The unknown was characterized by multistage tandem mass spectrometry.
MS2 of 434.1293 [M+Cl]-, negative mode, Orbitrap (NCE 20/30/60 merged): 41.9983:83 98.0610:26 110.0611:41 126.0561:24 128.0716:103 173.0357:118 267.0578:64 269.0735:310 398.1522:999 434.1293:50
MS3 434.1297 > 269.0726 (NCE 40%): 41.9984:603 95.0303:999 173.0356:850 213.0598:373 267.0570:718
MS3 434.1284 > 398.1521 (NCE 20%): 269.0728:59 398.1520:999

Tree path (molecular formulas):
C21H22ClFN3O4- -(ClH)-> C21H21FN3O4-
{"formula": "C21H22FN3O4", "smiles": "NC(=O)C1(CNC(=O)c2cccc(NC(=O)c3ccc(F)cc3)c2)CCOCC1"}
